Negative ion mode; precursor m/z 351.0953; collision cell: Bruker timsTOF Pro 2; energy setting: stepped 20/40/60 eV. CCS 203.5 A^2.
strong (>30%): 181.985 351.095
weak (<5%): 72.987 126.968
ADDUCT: [M-H]-
FORMULA: C15H20N4O2S2
FRAGMENTS: 181.985 C6H4N3S2-
SMILES: CCOC1CC(CCNC(=O)Nc2nnc(-c3ccsc3)s2)C1
NAME: 3-[2-(3-ethoxycyclobutyl)ethyl]-1-[5-(thiophen-3-yl)-1,3,4-thiadiazol-2-yl]urea
